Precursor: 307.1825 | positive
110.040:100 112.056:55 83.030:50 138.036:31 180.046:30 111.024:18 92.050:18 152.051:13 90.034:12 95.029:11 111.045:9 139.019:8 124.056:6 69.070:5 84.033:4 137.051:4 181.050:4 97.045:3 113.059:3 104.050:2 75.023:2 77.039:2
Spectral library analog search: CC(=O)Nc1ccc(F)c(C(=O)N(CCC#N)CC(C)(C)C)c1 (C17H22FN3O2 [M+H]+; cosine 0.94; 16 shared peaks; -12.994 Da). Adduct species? [M+H]+. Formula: C17H23FN2O2. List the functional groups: amide; benzene ring; aryl fluoride. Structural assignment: CC(=O)Nc1ccc(F)c(C(=O)NCCCC2CCCC2)c1. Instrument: Bruker timsTOF Pro 2. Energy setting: 60 eV. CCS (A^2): 178.8.
